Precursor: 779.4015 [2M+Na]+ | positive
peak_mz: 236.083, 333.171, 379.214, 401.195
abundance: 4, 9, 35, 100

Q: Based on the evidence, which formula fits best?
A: C22H26N4O2
Q: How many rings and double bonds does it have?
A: 12
Q: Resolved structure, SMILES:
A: CCOC1CC(CCNC(=O)c2cnc3c(cnn3Cc3ccccc3)c2)C1
Q: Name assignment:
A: 1-benzyl-N-[2-(3-ethoxycyclobutyl)ethyl]-1H-pyrazolo[3,4-b]pyridine-5-carboxamide
Q: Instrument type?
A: Bruker timsTOF Pro 2
Q: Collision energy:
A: 40 eV
Q: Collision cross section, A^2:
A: 255.8
